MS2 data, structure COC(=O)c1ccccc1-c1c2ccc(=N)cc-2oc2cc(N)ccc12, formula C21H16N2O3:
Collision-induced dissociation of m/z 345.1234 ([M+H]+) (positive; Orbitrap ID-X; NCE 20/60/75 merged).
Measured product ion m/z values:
268.0755	40	C19H10NO+
270.0917	173	C19H12NO+
285.1026	778	C19H13N2O+
345.1231	999	C21H17N2O3+
